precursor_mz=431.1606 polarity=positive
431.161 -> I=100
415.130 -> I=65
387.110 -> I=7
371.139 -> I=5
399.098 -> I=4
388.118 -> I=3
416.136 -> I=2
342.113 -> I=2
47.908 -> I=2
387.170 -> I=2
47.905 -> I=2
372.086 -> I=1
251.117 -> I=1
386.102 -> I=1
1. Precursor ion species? [M]+
2. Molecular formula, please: C25H23N2O5+
3. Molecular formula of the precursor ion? C25H23N2O5+
4. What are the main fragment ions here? 415.130 C24H19N2O5+; 387.110 C23H17NO5+; 371.139 C23H19N2O3+
5. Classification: 1-benzopyrans
6. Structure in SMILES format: CN(C)c1ccc2c(-c3ccc(C(=O)O)cc3C(=O)O)c3ccc(=[N+](C)C)cc-3oc2c1
7. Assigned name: 5-carboxy methylrhodamine
8. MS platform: Orbitrap ID-X
9. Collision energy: NCE 20/60/75 merged
